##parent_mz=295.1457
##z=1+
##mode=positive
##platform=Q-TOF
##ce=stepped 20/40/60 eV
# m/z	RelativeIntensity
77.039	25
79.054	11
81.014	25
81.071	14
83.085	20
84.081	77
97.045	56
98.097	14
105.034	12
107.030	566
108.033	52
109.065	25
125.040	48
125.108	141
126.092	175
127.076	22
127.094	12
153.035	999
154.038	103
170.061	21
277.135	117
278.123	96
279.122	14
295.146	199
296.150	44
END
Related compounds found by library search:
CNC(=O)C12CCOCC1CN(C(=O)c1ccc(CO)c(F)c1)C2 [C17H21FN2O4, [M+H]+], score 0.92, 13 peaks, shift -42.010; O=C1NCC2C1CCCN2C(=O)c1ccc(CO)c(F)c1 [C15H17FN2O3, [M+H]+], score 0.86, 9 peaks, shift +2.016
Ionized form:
[M+H]+
Mass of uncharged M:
294.1380
Give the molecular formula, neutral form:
C15H19FN2O3
What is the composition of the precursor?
C15H20FN2O3+
Give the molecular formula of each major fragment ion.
277.135 C15H18FN2O2+; 153.035 C8H6FO2+; 126.092 C7H12NO+; 125.108 C7H13N2+; 125.040 C7H6FO+; 107.030 C7H4F+; 97.045 C6H6F+; 84.081 C5H10N+
Neutral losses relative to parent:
H2O (water) to 277.135
2D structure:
CC1(C)NC(=O)CCC1NC(=O)c1ccc(CO)c(F)c1
